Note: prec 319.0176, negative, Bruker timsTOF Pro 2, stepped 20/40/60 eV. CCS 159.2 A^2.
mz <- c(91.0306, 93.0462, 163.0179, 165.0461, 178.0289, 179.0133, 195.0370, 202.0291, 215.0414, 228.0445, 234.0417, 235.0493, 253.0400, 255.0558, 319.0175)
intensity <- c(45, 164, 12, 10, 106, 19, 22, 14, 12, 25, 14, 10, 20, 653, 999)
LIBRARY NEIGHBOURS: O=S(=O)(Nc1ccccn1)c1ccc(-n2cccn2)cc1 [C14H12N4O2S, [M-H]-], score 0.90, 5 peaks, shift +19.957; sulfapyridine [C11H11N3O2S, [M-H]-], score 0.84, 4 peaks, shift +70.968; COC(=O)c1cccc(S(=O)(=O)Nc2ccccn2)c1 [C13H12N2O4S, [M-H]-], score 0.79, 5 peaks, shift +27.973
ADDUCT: [M-H]-
FORMULA: C12H8F4N2O2S
SMILES: FC(F)(F)c1cc(S(=O)(=O)Nc2ccccn2)ccc1F
